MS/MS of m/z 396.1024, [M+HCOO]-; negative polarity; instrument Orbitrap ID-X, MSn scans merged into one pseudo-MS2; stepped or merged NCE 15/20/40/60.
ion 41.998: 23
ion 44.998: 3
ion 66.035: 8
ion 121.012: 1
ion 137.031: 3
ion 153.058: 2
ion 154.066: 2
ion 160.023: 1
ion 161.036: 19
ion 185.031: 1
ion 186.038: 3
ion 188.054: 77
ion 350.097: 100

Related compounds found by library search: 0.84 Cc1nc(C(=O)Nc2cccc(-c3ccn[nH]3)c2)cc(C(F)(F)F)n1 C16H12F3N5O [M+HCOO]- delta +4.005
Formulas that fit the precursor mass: C19H17N3O2S (+0.1 ppm), C13H22ClF4NOS (-1.4 ppm), C8H17ClF3N7O3 (+2.4 ppm), C10H17N5O9 (+4.5 ppm), C24H14FNO (-5.0 ppm); 46 CHNOPSFCl formulas within 5 ppm
Best-fit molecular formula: C19H17N3O2S
Q: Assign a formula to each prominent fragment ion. 350.097 C19H16N3O2S-, 188.054 C11H10NS-, 41.998 CNO-
Q: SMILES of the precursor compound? NC(=O)c1cccc(NC(=O)c2c(-n3cccc3)sc3c2CCC3)c1
